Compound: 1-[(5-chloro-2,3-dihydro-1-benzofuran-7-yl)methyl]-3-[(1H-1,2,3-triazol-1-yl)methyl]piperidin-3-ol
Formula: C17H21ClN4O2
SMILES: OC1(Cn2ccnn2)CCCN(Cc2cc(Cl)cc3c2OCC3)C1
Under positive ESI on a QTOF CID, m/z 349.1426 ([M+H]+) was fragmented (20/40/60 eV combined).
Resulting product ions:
abundant, > 30 %: 139.0312 [C8H8Cl+] 167.0261 [C9H8ClO+] 349.1429 [C17H22ClN4O2+]
less abundant, 5–30 %: 77.0391 [C6H5+] 103.0546 [C8H7+]
low abundance, ≤ 5 %: 132.0573
